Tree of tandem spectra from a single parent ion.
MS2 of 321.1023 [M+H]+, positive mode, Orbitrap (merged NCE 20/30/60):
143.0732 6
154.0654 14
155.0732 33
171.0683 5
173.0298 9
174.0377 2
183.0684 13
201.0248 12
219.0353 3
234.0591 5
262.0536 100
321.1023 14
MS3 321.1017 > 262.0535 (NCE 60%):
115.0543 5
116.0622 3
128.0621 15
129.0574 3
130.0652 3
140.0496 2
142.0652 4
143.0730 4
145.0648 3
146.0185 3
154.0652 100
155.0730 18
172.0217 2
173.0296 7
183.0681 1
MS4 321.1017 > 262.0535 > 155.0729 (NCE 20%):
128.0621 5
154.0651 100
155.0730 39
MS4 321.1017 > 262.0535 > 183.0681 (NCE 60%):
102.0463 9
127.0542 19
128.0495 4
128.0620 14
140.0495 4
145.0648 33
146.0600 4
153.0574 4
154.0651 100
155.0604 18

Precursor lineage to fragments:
C14H17N4O3S+ -(CH5N3)-> C13H12NO3S+ -(C2H3O3S)-> C11H9N+
C14H17N4O3S+ -(CH5N3)-> C13H12NO3S+ -(CH3O2S)-> C12H9NO+
Based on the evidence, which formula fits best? C14H16N4O3S. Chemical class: Pyrroles / Substituted pyrroles. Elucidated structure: Cc1cc(-n2cccc2)c(S(C)(=O)=O)cc1C(=O)N=C(N)N. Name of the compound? Eniporide.
